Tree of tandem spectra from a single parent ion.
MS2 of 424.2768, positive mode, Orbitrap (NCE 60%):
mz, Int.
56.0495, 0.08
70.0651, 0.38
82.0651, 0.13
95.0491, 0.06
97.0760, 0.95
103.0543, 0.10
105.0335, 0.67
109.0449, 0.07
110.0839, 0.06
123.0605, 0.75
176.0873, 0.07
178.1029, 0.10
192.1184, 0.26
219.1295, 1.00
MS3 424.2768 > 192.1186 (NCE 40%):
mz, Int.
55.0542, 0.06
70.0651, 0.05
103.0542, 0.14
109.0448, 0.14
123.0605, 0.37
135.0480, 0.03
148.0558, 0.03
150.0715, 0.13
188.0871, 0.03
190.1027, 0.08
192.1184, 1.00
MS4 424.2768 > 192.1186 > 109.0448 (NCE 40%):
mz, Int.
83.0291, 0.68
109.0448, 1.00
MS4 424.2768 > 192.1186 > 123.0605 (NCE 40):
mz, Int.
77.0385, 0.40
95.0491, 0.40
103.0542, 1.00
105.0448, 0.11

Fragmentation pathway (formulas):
C26H35FN3O+ -(C14H20N2O)-> C12H15FN+ -(C5H9N)-> C7H6F+
C26H35FN3O+ -(C14H20N2O)-> C12H15FN+ -(C4H7N)-> C8H8F+
{"adduct": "[M+H]+", "formula": "C26H34FN3O", "smiles": "CC(CN1CCN(CC(c2ccc(F)cc2)N2CCCC2)CC1)C(=O)c1ccccc1"}
